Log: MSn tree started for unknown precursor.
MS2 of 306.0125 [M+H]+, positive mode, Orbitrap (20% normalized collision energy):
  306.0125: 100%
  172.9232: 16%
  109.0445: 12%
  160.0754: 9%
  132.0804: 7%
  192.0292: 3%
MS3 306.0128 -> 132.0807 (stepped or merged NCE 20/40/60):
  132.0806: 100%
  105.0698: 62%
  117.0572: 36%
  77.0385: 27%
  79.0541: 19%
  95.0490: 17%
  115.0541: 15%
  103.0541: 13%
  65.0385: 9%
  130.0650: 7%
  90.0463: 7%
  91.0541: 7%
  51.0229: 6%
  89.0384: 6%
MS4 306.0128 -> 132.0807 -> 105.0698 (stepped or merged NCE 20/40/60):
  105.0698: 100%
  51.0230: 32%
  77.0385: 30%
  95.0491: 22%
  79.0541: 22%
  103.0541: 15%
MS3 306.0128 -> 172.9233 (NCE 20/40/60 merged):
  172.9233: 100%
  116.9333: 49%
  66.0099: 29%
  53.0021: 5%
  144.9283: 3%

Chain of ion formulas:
C14H13BrNO2+ -(C5H3BrO2)-> C9H10N+ -(CHN)-> C8H9+
C14H13BrNO2+ -(C9H11N)-> C5H2BrO2+
Q: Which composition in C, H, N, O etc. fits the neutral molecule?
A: C14H12BrNO2
Q: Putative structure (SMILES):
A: O=C(Nc1ccc2c(c1)CCC2)c1ccc(Br)o1
Q: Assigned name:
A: 5-bromo-N-(2,3-dihydro-1H-inden-5-yl)-2-furamide
